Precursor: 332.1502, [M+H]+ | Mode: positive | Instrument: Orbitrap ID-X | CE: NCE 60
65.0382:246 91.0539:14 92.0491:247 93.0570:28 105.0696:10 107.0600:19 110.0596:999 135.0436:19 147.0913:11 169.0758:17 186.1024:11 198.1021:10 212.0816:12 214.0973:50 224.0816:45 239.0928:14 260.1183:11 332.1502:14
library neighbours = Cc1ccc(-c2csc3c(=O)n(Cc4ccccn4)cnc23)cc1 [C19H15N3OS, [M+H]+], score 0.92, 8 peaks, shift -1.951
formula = C19H17N5O
precursor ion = C19H18N5O+
groups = benzene ring; pyridine; pyrazole; pyrimidine
smiles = Cc1ccc(-n2ncc3c(=O)n(Cc4ccccn4)cnc32)c(C)c1
